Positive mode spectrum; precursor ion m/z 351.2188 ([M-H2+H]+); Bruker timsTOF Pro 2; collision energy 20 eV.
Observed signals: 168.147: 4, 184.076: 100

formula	C21H28N4O
precursor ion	C21H27N4O+
fragments	184.076 C12H10NO+
smiles	Cc1cccc2c(CCC(=O)NCC(c3ccnn3C)C(C)C)c[nH]c12
name	3-(7-methyl-1H-indol-3-yl)-N-[3-methyl-2-(1-methyl-1H-pyrazol-5-yl)butyl]propanamide
